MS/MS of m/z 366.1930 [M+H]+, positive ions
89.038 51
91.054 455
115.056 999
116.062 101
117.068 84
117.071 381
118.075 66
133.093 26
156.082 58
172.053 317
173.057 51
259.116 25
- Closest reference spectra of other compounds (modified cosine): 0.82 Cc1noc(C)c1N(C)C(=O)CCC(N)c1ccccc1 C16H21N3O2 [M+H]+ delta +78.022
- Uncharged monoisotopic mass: 365.1852
- Suggest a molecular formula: C20H23N5O2
- Assign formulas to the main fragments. 172.053 C9H6N3O+; 156.082 C11H10N+; 91.054 C7H7+; 89.038 C7H5+
- Which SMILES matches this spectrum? Cc1cc(C(=O)N2CCN(c3ncccn3)CC2)c(C)n1Cc1ccco1
- Instrument: Bruker timsTOF Pro 2
- Collision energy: 60 eV
- Collision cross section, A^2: 195.4
